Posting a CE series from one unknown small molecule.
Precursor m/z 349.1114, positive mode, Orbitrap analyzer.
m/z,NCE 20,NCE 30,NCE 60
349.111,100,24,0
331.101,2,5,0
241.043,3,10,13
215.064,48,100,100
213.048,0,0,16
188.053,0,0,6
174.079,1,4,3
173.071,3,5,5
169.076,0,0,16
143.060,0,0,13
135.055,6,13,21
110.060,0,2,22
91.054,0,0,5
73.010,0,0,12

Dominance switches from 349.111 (C19H17N4OS+) to 215.064 (C12H11N2S+) across the collision energy range.
PRECURSOR_TYPE: [M+H]+
Dominant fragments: 241.043 C13H9N2OS+, 215.064 C12H11N2S+, 213.048 C12H9N2S+, 135.055 C7H7N2O+
So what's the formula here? C19H16N4OS
Any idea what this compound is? SDCCGSBI-0133601.P001
Structural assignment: N(C(=O)c1sc2nc(-c3ccccc3)cn2c1C)c1cc(C)ccn1
